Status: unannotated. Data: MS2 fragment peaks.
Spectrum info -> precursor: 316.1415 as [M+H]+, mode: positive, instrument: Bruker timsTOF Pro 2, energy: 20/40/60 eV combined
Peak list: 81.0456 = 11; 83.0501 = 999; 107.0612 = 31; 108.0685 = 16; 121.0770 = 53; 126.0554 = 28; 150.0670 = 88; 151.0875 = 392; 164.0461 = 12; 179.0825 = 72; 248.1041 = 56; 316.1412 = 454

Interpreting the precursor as [M+H]+ gives M = 316.1415 - 1.0073, i.e. 315.1342 Da.
Even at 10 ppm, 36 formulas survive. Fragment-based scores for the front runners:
C15H17N5O3 +3.4 ppm, 100%
C10H18ClN9O +6.2 ppm, 100%
C9H18N9O2P +6.7 ppm, 100%
Parsimony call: C15H17N5O3 (+3.4 ppm, RDBE 10) beats C10H18ClN9O, which covers the fragments equally but needs more heteroatom kinds.
Working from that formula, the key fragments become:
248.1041 C12H14N3O3+, loss of C3H4N2
151.0875 C8H11N2O+, loss of C7H7N3O2
150.0670 C7H8N3O+, loss of C8H10N2O2
121.0770 C7H9N2+, loss of C8H9N3O3
83.0501 C5H7O+, loss of C10H11N5O2
Conclusion: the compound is c1(-c2noc(C3OCCC3Cn3cccn3)n2)c(C)noc1C, formula C15H17N5O3.
